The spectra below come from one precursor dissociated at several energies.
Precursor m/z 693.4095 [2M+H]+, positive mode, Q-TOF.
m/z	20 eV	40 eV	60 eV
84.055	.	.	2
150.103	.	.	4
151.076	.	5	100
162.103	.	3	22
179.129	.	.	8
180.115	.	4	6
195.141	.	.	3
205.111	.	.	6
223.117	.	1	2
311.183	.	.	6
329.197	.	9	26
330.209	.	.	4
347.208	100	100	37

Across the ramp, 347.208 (C18H27N4O3+) is the base peak at the low end and 151.076 (C9H11O2+) at the high end.
FORMULA: C18H26N4O3
SMILES: Cc1oc(C(C)C)cc1C(=O)NCC1CC(c2nncn2C)CC1O
